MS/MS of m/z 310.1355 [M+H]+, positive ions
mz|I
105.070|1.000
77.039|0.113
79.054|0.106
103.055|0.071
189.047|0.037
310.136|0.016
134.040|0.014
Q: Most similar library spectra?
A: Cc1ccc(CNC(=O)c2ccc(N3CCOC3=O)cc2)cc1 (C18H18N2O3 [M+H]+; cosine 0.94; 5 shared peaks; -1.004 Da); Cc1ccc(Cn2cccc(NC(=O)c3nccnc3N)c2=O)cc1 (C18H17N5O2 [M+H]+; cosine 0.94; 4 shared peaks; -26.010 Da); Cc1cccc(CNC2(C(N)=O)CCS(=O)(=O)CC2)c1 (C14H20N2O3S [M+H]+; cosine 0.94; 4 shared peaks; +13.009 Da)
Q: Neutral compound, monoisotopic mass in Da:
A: 309.1277
Q: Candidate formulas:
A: C18H16FN3O (+1.6 ppm), C12H18F3N3O3 (-5.8 ppm), C12H21ClFN3O3 (+8.7 ppm); 33 CHNOPSFCl formulas within 10 ppm
Q: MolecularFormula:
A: C18H16FN3O
Q: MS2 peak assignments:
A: 189.047 C10H6FN2O+; 105.070 C8H9+; 103.055 C8H7+; 79.054 C6H7+; 77.039 C6H5+
Q: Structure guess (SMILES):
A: Cc1cccc(CNC(=O)c2ccn(-c3ccccc3F)n2)c1
Q: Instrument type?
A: Bruker timsTOF Pro 2
Q: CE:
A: 20/40/60 eV combined
Q: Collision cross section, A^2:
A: 177.7
